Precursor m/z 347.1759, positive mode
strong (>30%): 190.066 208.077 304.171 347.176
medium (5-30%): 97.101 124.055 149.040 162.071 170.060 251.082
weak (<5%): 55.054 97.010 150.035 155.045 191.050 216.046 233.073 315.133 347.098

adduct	[M+H]+
formula	C19H23FN2O3
smiles	O(CC1CCCCC1)C(=O)C1=C(C)NC(=O)NC1c1ccccc1F
instrument	Orbitrap ID-X
collision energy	30% (normalized)
